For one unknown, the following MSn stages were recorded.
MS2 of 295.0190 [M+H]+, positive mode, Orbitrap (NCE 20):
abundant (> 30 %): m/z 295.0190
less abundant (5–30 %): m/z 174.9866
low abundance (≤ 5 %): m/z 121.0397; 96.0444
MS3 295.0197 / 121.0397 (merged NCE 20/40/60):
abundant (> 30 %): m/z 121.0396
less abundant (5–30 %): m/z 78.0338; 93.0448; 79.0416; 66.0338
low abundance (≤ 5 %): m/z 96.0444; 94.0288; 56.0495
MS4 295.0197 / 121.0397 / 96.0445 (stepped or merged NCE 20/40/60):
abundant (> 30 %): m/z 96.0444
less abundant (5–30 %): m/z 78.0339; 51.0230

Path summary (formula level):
C11H12BrN4O+, minus C5H7BrN2 gives C6H5N2O+
formula: C11H11BrN4O
smiles: CCn1cc(Br)c(C(=O)Nc2cccnc2)n1
